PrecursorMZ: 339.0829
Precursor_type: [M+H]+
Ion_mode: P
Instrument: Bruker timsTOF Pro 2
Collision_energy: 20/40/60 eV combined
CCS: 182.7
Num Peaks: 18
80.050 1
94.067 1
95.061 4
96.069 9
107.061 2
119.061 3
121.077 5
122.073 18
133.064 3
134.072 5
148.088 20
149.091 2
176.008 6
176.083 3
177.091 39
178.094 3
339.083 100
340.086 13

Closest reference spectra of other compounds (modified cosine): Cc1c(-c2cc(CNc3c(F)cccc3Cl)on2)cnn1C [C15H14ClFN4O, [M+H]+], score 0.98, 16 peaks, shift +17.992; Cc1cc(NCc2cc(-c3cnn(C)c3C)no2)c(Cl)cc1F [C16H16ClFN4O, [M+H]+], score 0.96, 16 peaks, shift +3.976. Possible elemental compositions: C10H10F4N6O3 (+1.7 ppm), C12H16F2N2O5S (+2.4 ppm), C15H13ClF2N4O (+3.0 ppm), C16H19O4PS (+4.3 ppm), C11H15F5O6 (-9.6 ppm); 110 CHNOPSFCl formulas within 10 ppm. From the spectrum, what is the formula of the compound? C15H13ClF2N4O. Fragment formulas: 176.083 C9H10N3O+, 176.008 C7H5ClF2N+, 96.069 C5H8N2+. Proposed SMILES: Cc1c(-c2cc(CNc3c(F)cc(Cl)cc3F)on2)cnn1C.
